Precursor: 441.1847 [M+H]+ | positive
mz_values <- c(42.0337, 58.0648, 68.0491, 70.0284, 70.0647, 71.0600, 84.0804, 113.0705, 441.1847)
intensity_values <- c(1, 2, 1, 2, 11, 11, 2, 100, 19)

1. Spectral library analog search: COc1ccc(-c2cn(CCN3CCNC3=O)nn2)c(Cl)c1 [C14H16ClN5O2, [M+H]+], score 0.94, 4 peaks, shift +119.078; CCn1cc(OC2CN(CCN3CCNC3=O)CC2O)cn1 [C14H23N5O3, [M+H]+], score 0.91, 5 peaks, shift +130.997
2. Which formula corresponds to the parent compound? C24H26ClFN4O
3. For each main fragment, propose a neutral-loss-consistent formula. 113.0705 C5H9N2O+, 71.0600 C3H7N2+, 70.0647 C4H8N+
4. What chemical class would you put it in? Pyrroles / Substituted pyrroles
5. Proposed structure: O=C1NCCN1CCN1CCC(c2cn(-c3ccc(F)cc3)c3ccc(Cl)cc23)CC1
6. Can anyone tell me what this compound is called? Sertindole
7. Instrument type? Orbitrap ID-X
8. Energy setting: merged NCE 20/45/60
